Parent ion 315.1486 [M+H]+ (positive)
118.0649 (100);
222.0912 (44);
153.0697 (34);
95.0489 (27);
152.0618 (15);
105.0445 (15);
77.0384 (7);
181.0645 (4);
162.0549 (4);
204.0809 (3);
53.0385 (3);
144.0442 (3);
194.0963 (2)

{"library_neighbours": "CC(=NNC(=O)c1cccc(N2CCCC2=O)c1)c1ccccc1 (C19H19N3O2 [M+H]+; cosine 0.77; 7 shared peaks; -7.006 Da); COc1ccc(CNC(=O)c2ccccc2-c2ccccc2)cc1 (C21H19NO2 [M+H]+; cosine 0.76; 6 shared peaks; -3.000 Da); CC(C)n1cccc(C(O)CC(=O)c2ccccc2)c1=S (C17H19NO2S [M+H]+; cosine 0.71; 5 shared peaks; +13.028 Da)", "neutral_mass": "314.1419", "formula": "C21H18N2O", "fragments": "222.0912 C15H12NO+, 153.0697 C12H9+, 152.0618 C12H8+, 118.0649 C8H8N+, 77.0384 C6H5+", "diagnostic_ions": "77.0384 = phenyl", "groups": "alcohol; aniline nitrogen; benzene ring", "name": "2-methyl-3,4-diphenyl-3,4-dihydro-4-quinazolinol", "smiles": "CC1=Nc2ccccc2C(O)(c2ccccc2)N1c1ccccc1", "instrument": "Orbitrap ID-X", "collision_energy": "NCE 60%"}
